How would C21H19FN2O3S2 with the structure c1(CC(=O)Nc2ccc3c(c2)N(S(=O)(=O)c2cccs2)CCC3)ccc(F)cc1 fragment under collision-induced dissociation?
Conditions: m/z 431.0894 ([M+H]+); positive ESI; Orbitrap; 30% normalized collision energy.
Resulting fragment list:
431.089 (3, C21H20FN2O3S2+), 367.127 (7), 284.132 (10, C17H17FN2O+), 283.124 (100, C17H16FN2O+), 265.113 (2, C17H14FN2+), 231.095 (6), 148.075 (4, C9H10NO+), 147.091 (17, C9H11N2+), 130.065 (7, C9H8N+)
